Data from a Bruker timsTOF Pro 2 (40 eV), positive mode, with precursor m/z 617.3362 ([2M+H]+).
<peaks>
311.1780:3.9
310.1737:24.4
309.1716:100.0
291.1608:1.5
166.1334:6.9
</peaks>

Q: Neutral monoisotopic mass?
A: 308.1637
Q: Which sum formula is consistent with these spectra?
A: C18H20N4O
Q: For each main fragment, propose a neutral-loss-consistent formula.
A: 309.1716 C18H21N4O+, 166.1334 C9H16N3+
Q: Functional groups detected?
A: amide, benzene ring, indole, imidazole
Q: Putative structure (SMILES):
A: CN(CC1CCn2ccnc2C1)C(=O)c1cc2ccccc2[nH]1
